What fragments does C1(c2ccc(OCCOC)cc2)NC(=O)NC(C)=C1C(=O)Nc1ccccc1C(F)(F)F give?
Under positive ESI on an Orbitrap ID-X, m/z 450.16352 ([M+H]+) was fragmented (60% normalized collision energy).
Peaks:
# s (above 30% of base peak)
137.03432
# m (5-30%)
94.02850	96.00776	142.04608	216.05679	230.07243	238.06114	258.06726
